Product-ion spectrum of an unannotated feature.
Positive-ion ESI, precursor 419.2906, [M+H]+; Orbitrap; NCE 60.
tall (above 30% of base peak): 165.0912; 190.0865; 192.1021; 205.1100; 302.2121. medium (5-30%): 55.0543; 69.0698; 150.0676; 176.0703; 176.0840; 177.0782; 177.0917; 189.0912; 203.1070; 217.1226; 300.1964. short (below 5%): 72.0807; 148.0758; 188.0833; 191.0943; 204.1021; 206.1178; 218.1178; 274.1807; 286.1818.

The [M+H]+ assignment implies a neutral mass of 419.2906 - 1.0073 = 418.2833 Da.
19 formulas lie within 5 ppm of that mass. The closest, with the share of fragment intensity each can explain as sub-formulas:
C24H38N2O4 +0.4 ppm, 92%
C17H38N8O2S -1.2 ppm, 35%
C18H39N6O3P +2.9 ppm, 50%
C17H35FN8O3 +4.1 ppm, 52%
The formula C24H38N2O4 best accounts for the observed fragments, at +0.4 ppm and RDBE 7.
Observed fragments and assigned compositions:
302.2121 C19H28NO2+, loss of C5H11NO2
205.1100 C12H15NO2+, loss of C12H24NO2
192.1021 C11H14NO2+, loss of C13H25NO2
190.0865 C11H12NO2+, loss of C13H27NO2
165.0912 C10H13O2+, loss of C14H26N2O2
Substructure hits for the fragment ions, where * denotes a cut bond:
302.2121 *C1CC2c3cc(OC)c(OC)cc3CCN2CC1CC(C)C
192.1021 *C1c2cc(OC)c(OC)cc2CCN1*
190.0865 *C1c2cc(OC)c(OC)cc2CCN1*
165.0912 *CCc1cc(OC)c(OC)cc1*
Final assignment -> Valbenazine, C24H38N2O4, COc1cc2c(cc1OC)C1CC(OC(=O)C(N)C(C)C)C(CC(C)C)CN1CC2
Q: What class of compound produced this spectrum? Organic acids and derivatives > Carboxylic acids and derivatives
